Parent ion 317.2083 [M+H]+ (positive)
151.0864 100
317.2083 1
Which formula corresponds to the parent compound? C16H24N6O
Best-matching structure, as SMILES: CCn1nc(C)c(C(=O)N2CCCC(Cn3ccnn3)C2)c1C
MS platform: Orbitrap ID-X
CE: NCE 20
